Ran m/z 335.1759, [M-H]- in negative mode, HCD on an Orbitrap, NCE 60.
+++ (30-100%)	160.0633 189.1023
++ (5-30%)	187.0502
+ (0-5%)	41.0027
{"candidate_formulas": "C18H28ClF3 (0.0 ppm), C21H24N2O2 (-1.8 ppm), C13H26ClFN6O (-2.6 ppm), C15H29ClN2O4 (+4.7 ppm); 16 CHNOPSFCl formulas within 5 ppm", "formula": "C21H24N2O2", "precursor_ion": "C21H23N2O2-", "smiles": "CCN1C(=O)CCc2cc(NC(=O)CCCc3ccccc3)ccc21"}
